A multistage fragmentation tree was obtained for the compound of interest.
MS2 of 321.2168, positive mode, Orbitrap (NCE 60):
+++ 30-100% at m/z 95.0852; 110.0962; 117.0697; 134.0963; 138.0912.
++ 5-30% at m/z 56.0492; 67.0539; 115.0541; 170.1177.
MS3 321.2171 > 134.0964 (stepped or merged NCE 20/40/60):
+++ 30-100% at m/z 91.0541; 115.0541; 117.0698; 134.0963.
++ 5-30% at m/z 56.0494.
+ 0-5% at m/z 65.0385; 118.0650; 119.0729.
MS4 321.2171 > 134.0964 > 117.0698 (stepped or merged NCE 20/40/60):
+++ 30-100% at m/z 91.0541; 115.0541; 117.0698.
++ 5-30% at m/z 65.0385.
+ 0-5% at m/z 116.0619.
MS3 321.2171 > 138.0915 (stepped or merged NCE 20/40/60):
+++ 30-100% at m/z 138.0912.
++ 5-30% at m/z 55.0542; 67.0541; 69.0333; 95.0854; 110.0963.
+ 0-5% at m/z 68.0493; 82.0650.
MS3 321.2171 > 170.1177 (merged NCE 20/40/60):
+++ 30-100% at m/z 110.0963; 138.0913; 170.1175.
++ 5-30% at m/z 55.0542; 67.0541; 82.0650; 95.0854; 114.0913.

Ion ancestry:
C18H29N2O3+ -(C9H17NO3)-> C9H12N+ -(H3N)-> C9H9+
C18H29N2O3+ -(C10H17NO2)-> C8H12NO+
C18H29N2O3+ -(C9H13NO)-> C9H16NO2+
1. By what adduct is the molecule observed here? [M+H]+
2. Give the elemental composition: C18H28N2O3
3. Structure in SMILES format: COC(C1CCCN1)C(C)C(=O)NC(C)C(O)c1ccccc1
4. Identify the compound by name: Dap-NE
